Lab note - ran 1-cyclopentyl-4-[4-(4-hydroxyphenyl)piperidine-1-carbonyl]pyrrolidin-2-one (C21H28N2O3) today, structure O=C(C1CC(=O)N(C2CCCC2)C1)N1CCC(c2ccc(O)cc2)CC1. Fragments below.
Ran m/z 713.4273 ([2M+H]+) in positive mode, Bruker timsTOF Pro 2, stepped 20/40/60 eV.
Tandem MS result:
[
98.097: 16 [C6H12N+]
178.124: 2 [C11H16NO+]
260.128: 30 [C15H18NO3+]
289.154: 15 [C16H21N2O3+]
357.217: 100 [C21H29N2O3+]
713.434: 2
]
Collision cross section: 274.0
